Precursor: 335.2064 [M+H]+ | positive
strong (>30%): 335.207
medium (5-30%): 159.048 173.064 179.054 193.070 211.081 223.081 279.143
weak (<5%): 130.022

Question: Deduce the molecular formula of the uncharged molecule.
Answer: C15H25F3N4O
Question: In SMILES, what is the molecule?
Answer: CC(C)Cn1c(CC(F)(F)F)nnc1N1CCOC(C(C)C)C1
Question: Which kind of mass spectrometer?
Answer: Bruker timsTOF Pro 2
Question: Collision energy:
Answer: stepped 20/40/60 eV
Question: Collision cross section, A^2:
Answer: 176.0
